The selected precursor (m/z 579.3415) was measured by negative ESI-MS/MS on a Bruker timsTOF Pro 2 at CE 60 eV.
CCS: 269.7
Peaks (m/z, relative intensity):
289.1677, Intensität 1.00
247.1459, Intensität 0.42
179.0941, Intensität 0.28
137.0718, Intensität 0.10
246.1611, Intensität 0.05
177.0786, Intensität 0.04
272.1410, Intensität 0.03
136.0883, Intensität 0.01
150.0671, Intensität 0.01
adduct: [2M-H]-
formula: C15H22N4O2
groups: amide, pyrrolidine, pyrimidine
smiles: C=C(C)CC(C)C(=O)N1CCC(c2cc(O)nc(N)n2)C1
